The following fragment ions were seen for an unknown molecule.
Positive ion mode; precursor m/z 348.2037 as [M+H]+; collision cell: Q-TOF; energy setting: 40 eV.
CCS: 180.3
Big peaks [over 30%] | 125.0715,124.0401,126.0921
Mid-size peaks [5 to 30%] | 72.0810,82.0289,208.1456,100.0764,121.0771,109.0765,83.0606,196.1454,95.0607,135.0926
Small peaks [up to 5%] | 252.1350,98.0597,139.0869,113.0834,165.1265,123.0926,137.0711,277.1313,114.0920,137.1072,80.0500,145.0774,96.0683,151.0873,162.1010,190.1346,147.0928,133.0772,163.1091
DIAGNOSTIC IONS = 100.0764 = methylene-morpholinium
FORMULA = C17H25N5O3
RDBE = 8
SMILES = C1(c2ccnn2C)C(CNC(=O)c2c(C)noc2C)OCCN1CC
